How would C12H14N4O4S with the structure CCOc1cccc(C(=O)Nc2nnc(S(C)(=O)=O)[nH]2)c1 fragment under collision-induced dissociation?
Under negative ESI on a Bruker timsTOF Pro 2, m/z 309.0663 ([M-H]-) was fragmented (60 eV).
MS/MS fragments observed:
ms2 = {66.0096: 17, 78.9860: 9, 92.0266: 33, 132.0325: 12, 160.0277: 100, 171.9687: 9, 186.9934: 14, 200.0332: 12}
Collision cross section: 176.1
